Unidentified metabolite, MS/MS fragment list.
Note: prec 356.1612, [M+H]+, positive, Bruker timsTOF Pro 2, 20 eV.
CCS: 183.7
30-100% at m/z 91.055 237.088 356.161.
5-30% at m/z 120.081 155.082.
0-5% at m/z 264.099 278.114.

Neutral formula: C19H21N3O4. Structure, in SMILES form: C1(c2cc(CO)on2)CN(C(=O)C2CC(=O)N(Cc3ccccc3)C2)C1.
